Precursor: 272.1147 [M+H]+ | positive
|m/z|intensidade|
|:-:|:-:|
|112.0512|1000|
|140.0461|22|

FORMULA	C13H13N5O2
SMILES	Cc1ccc(-c2noc(Cn3ncn(C)c3=O)n2)cc1
INSTRUMENT	Bruker timsTOF Pro 2
COLLISION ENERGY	20/40/60 eV combined
CCS	160.8
